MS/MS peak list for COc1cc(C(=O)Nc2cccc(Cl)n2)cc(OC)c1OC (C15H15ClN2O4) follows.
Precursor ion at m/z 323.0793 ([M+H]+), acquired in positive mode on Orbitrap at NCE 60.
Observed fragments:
(79.054, 227)
(81.033, 207)
(95.036, 328)
(122.036, 172)
(124.051, 292)
(139.075, 347) "C8H11O2+"
(152.046, 609)
(154.062, 276)
(195.065, 761) "C10H11O4+"
(196.063, 205)
(197.071, 755)
(198.078, 439)
(225.066, 224) "C13H9N2O2+"
(226.074, 969) "C13H10N2O2+"
(229.061, 250)
(241.061, 281) "C13H9N2O3+"
(243.077, 269) "C13H11N2O3+"
(253.061, 334) "C14H9N2O3+"
(257.056, 999) "C13H9N2O4+"
(271.072, 563) "C14H11N2O4+"
